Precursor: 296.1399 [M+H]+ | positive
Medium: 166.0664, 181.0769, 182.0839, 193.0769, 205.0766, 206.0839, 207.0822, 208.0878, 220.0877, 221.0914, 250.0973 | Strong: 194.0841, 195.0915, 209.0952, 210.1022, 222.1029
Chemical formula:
C17H17N3O2
Annotate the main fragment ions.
250.0973 C15H12N3O+; 222.1029 C14H12N3+; 220.0877 C14H10N3+; 210.1022 C13H12N3+; 208.0878 C13H10N3+; 195.0915 C13H11N2+; 194.0841 C13H10N2+; 193.0769 C13H9N2+
What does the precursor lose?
C2H6O (ethanol) to 250.0973
What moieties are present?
amide; benzene ring; pyrazole
Give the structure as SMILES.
CCOCC(=O)Nc1ccc(-n2ncc3ccccc32)cc1
Instrument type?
Bruker timsTOF Pro 2
Which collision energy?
40 eV
Collision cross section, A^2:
178.0
